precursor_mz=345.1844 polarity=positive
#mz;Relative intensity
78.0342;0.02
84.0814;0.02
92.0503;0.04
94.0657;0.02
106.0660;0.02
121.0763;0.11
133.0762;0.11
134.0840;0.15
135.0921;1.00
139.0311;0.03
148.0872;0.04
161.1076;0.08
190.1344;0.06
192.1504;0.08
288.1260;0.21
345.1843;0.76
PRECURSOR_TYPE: [M+H]+
Best-fit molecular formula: C19H25ClN4
Formula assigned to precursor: C19H26ClN4+
Fragmentation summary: 288.1260 C16H19ClN3+, 135.0921 C8H11N2+, 134.0840 C8H10N2+, 133.0762 C8H9N2+, 121.0763 C7H9N2+
Known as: [(3-chloro-4-methylphenyl)methyl]({[6-(4-methylpiperazin-1-yl)pyridin-3-yl]methyl})amine
What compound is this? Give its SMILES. Cc1ccc(CNCc2ccc(N3CCN(C)CC3)nc2)cc1Cl
Instrument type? Bruker timsTOF Pro 2
Collision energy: 20/40/60 eV combined
Collision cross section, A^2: 269.0
